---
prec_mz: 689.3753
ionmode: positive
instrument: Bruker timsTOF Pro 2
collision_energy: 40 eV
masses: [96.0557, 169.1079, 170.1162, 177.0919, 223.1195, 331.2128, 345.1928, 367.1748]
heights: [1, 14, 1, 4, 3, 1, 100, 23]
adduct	[2M+H]+
formula	C18H24N4O3
precursor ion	C36H49N8O6+
fragments	345.1928 C18H25N4O3+; 223.1195 C10H15N4O2+; 177.0919 C11H13O2+; 169.1079 C7H13N4O+
smiles	Cc1cc(C)cc(OCCC(=O)Nc2cnn(CC(=O)N(C)C)c2)c1
